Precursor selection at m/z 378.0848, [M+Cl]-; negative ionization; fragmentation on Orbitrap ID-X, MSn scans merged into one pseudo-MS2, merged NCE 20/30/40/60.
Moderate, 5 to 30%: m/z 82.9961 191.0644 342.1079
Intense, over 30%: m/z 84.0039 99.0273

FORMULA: C18H18FN3OS
FRAGMENTS: 342.1079 C18H17FN3OS-
NEUTRAL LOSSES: ClH (hydrogen chloride) to 342.1079
RDBE: 11
SMILES: C(=O)(Nc1ccc(C)c(F)c1)c1sc(-n2cccc2)nc1C(C)C
NAME: N-(3-FLUORO-4-METHYLPHENYL)-4-(PROPAN-2-YL)-2-(1H-PYRROL-1-YL)-1,3-THIAZOLE-5-CARBOXAMIDE
